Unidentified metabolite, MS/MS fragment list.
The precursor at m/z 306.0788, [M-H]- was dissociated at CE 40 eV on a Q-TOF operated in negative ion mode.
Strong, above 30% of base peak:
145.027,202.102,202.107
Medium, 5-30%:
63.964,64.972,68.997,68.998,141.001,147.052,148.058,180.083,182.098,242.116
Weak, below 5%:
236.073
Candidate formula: C13H16F3NO2S
Which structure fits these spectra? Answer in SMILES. O=S(=O)(NCC1CCCC1)c1ccccc1C(F)(F)F
